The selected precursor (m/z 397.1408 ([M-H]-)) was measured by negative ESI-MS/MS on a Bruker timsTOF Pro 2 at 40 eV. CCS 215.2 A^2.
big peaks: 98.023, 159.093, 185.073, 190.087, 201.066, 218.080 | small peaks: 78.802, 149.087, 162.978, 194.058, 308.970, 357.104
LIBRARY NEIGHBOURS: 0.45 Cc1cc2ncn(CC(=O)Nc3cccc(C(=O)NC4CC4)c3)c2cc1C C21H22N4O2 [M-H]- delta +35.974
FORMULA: C21H22N2O6
FRAGMENTS: 218.080 C12H12NO3-, 201.066 C11H9N2O2-, 190.087 C11H12NO2-, 185.073 C11H9N2O-, 159.093 C10H11N2-
GROUPS: carboxylic acid; amide; lactam; methoxy; benzene ring
SMILES: COc1ccc(CNC(=O)C2CC(=O)N(c3ccccc3OC)C2)cc1C(=O)O
